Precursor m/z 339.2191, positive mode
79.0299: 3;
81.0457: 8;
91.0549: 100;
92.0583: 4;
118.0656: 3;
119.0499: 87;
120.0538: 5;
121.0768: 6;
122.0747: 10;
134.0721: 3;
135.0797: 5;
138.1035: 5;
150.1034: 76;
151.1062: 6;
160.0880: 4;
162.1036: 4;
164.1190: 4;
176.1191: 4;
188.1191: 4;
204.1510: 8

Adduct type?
[M+H]+
Which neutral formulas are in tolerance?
C10H27FN10S (-2.0 ppm), C20H26N4O (+3.4 ppm), C10H24F2N10O (+4.6 ppm), C18H36Cl2O (-7.4 ppm); 24 CHNOPSFCl formulas within 10 ppm
Assigned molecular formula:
C20H26N4O
Fragment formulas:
150.1034 C8H12N3+; 119.0499 C8H7O+; 91.0549 C7H7+
Unsaturation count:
10
What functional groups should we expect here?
amide; benzene ring; piperidine; pyrimidine
Known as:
2-methyl-N-{1-[2-(propan-2-yl)pyrimidin-4-yl]piperidin-4-yl}benzamide
Structure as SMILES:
Cc1ccccc1C(=O)NC1CCN(c2ccnc(C(C)C)n2)CC1
Instrument:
Bruker timsTOF Pro 2
Collision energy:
60 eV
CCS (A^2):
191.0
